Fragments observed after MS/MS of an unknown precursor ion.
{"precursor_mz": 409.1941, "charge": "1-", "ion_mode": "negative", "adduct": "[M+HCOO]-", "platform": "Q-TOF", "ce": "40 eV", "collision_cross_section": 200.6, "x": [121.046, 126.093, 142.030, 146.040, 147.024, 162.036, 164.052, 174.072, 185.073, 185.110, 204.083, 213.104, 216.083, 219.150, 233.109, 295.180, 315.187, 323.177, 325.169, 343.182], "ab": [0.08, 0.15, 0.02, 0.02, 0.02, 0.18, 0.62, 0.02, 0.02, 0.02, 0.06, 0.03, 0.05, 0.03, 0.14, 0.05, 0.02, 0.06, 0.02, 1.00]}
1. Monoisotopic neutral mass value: 364.1962
2. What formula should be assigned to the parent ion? C21H27F2N2O4-
3. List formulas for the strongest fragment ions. 343.182 C20H24FN2O2-, 233.109 C13H14FN2O-, 216.083 C13H11FNO-, 204.083 C12H11FNO-, 164.052 C9H7FNO-, 162.036 C9H5FNO-, 126.093 C7H12NO-, 121.046 C8H6F-
4. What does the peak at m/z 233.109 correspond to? C13H14FN2O-
5. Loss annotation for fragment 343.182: CH3FO2
6. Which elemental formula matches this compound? C20H26F2N2O2
7. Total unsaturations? 8
8. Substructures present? amide; benzene ring; pyrrolidine; aryl fluoride
9. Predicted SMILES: C1CCCC(C(=O)N2CCC(NC(=O)CCc3cccc(F)c3F)C2)C1
